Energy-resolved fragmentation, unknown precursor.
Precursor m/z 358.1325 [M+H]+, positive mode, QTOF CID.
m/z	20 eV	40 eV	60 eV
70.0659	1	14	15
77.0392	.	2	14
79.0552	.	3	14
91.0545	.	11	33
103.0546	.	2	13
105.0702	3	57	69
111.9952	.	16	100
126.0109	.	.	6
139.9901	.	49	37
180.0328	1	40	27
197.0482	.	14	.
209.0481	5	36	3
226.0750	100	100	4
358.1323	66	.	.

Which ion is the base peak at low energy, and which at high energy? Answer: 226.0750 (C10H13ClN3O+) and 111.9952 (C5H3ClN+), respectively.
Formula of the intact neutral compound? C19H20ClN3O2. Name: 5-chloro-N-[1-(3-phenylpropanoyl)pyrrolidin-3-yl]pyridine-2-carboxamide. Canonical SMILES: O=C(NC1CCN(C(=O)CCc2ccccc2)C1)c1ccc(Cl)cn1.
